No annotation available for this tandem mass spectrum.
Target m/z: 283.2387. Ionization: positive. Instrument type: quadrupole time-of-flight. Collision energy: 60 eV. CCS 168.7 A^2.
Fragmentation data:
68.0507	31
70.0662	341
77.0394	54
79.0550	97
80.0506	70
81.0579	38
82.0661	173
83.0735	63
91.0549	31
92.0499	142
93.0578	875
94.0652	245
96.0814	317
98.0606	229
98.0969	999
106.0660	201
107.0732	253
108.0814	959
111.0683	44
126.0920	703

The [M+H]+ assignment implies a neutral mass of 283.2387 - 1.0073 = 282.2314 Da.
Tolerance 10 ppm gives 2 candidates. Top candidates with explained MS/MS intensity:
C16H30N2O2 +2.5 ppm, 93%
C9H27FN8O +7.9 ppm, 22%
The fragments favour C16H30N2O2 (+2.5 ppm; RDBE 3).
Which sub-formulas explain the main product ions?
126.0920 C7H12NO+, loss of C9H19NO
108.0814 C7H10N+, loss of C9H21NO2
107.0732 C7H9N+, loss of C9H22NO2
98.0969 C6H12N+, loss of C10H19NO2
96.0814 C6H10N+, loss of C10H21NO2
93.0578 C6H7N+, loss of C10H24NO2
70.0662 C4H8N+, loss of C12H23NO2
This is 1-(1-methylpiperidine-4-carbonyl)-4-propoxyazepane (C16H30N2O2): CCCOC1CCCN(C(=O)C2CCN(C)CC2)CC1
